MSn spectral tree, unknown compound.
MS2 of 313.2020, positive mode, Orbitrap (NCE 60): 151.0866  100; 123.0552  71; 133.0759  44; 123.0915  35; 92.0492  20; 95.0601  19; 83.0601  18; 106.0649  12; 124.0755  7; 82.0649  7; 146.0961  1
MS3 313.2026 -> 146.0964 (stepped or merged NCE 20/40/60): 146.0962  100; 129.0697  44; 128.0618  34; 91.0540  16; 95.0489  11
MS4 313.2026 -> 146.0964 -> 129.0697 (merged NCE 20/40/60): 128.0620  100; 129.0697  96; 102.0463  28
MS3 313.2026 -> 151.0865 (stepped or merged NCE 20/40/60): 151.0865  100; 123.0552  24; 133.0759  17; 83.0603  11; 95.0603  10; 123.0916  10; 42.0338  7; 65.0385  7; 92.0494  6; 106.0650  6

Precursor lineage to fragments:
C18H25N4O+ -(C8H13N3O)-> C10H12N+ -(H3N)-> C10H9+
C18H25N4O+ -(C10H14N2)-> C8H11N2O+
- What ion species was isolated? [M+H]+
- Anyone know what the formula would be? C18H24N4O
- In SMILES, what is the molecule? CC(C)c1nn(C)cc1C(=O)N1CC(N)C(c2ccccc2)C1
